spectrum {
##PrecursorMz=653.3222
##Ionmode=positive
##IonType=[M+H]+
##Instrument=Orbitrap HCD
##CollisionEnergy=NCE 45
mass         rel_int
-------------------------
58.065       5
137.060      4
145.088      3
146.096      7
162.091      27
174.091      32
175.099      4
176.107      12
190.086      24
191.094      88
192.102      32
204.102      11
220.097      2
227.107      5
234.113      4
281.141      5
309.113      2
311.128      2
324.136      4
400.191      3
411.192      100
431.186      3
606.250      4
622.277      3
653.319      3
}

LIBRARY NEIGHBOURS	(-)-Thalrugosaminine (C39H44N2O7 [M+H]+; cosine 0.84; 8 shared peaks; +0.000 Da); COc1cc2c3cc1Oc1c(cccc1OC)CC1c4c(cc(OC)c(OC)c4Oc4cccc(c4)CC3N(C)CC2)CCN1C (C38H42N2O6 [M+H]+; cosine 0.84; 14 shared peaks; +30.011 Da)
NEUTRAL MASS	652.3149
FORMULA	C39H44N2O7
PRECURSOR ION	C39H45N2O7+
FRAGMENTS	606.250 C37H36NO7+, 58.065 C3H8N+
CLASS	Tannins
GROUPS	methoxy; tertiary amine; benzene ring
SMILES	c1c2c(OC)cc3c1C(Cc1ccc(cc1)Oc1cc(ccc1OC)CC1c4c(c(OC)c(OC)c(OC)c4O2)CCN1C)N(C)CC3
NAME	Hernandezine
MAIN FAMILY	Ranunculaceae
